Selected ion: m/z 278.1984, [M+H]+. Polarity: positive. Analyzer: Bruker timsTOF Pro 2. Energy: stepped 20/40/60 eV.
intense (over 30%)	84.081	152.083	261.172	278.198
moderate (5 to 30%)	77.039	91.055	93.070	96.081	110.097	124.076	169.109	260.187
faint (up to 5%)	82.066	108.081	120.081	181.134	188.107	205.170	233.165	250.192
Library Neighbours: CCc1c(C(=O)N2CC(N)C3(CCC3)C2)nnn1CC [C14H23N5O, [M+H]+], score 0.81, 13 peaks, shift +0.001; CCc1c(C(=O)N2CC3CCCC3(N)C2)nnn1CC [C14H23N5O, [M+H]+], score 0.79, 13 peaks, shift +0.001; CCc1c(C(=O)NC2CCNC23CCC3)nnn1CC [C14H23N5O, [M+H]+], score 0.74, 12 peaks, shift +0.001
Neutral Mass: 277.1903
Formula: C14H23N5O
Precursor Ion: C14H24N5O+
Fragments: 261.172 C14H21N4O+; 152.083 C7H10N3O+; 124.076 C7H10NO+; 110.097 C7H12N+; 84.081 C5H10N+
Smiles: CCc1c(C(=O)NC2CC(N)C23CCC3)nnn1CC
